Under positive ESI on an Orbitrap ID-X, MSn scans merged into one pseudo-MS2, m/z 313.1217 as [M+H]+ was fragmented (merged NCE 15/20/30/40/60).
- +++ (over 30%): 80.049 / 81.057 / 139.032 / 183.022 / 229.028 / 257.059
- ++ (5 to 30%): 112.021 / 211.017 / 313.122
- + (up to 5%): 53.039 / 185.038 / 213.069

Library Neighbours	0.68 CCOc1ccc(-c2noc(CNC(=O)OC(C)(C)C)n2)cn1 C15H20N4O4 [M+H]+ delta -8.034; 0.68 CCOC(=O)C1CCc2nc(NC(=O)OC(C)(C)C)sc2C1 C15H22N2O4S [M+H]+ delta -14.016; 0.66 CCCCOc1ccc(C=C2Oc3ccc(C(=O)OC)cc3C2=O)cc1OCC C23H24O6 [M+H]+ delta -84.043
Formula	C14H20N2O4S
Fragments	257.059 C10H13N2O4S+; 229.028 C8H9N2O4S+; 80.049 C5H6N+
Smiles	CCOC(=O)c1nc2c(s1)CN(C(=O)OC(C)(C)C)CC2
